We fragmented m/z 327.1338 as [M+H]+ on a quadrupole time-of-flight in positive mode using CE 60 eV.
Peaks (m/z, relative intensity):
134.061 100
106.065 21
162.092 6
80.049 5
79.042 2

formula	C18H18N2O4
smiles	n1ccc(C2OCCCC2NC(=O)c2cccc(C(=O)O)c2)cc1
